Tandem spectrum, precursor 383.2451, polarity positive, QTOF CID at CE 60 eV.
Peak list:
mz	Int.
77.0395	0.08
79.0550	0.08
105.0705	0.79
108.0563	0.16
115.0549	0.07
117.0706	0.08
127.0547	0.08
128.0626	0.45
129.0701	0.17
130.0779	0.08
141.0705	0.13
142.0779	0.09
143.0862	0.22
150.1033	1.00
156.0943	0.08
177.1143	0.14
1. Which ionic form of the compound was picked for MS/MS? [M+H]+
2. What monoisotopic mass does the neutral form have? 382.2369
3. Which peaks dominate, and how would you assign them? 150.1033 C8H12N3+, 128.0626 C10H8+, 105.0705 C8H9+
4. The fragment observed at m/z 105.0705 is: C8H9+
5. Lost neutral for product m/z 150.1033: C14H19NO2
6. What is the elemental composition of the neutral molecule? C22H30N4O2
7. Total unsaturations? 10
8. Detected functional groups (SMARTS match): lactam, secondary amine, benzene ring, pyrazole
9. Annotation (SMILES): Cc1ccccc1C1(CNC2CCCN(c3cnn(C)c3)C2=O)CCOCC1
